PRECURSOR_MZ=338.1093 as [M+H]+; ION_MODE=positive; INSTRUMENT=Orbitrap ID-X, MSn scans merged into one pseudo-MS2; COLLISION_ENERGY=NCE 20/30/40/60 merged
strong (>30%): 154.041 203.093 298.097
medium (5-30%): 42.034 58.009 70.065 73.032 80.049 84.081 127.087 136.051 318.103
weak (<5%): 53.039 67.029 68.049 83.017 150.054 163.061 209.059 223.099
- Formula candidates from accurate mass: C11H17F2N5O3S (0.0 ppm), C9H20FNO11 (0.0 ppm), C14H16FN5O2S (+3.4 ppm); 36 CHNOPSFCl formulas within 5 ppm
- Which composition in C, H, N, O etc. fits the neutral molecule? C11H17F2N5O3S
- Annotation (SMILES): CNS(=O)(=O)C1CCN(C(=O)Nc2cnn(C)c2C(F)F)C1
